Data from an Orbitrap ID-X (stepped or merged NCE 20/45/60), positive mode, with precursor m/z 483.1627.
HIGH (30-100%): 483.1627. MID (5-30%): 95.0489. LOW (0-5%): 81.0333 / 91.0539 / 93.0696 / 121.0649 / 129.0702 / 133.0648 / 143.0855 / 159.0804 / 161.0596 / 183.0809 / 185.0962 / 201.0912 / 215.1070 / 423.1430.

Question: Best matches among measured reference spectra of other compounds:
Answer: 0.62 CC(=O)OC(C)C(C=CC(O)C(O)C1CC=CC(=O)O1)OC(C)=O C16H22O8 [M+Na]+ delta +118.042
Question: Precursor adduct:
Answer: [M+Na]+
Question: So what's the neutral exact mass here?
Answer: 460.1733
Question: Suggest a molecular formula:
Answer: C24H28O9
Question: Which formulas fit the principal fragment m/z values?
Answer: 185.0962 C13H13O+, 133.0648 C9H9O+, 95.0489 C6H7O+, 81.0333 C5H5O+
Question: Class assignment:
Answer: Lipids and lipid-like molecules > Prenol lipids > Terpene lactones
Question: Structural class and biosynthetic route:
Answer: Terpenoids / Diterpenoids / Colensane and Clerodane diterpenoids
Question: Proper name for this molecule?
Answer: Teucryeminone
Question: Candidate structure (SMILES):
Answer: C1(=O)CC(C)C2(CC(c3ccoc3)OC2=O)C2CCC(OC(C)=O)C3(CO3)C12COC(C)=O
Question: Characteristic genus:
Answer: Teucrium
